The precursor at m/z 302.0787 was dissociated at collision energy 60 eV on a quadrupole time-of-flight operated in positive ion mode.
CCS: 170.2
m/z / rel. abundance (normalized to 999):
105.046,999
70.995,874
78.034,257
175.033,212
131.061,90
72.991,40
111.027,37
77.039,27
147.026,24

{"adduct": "[M+H]+", "neutral_mass": "301.0707", "formula": "C15H15N3S2", "groups": "secondary amine, pyridine, thiophene, thiazole", "name": "{[2-(pyridin-2-yl)-1,3-thiazol-4-yl]methyl}[2-(thiophen-2-yl)ethyl]amine", "smiles": "c1cccc(-c2nc(CNCCc3cccs3)cs2)n1"}
